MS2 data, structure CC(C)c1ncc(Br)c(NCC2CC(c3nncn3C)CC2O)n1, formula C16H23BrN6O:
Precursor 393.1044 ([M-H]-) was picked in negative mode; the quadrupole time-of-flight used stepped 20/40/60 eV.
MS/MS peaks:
+++ >30%	134.0730; 213.9974; 393.1045
++ 5-30%	78.9172; 118.0401; 119.0475
CCS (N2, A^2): 213.4
